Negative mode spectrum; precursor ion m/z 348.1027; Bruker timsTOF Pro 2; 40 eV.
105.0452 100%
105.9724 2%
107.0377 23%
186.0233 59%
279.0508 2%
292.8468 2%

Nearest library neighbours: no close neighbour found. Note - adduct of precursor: [M-H]-. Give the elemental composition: C16H19N3O4S. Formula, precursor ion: C16H18N3O4S-. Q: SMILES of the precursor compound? c1c[nH]c(C)c1C(=O)NC1CN(S(=O)(=O)c2ccc(OC)cc2)C1.
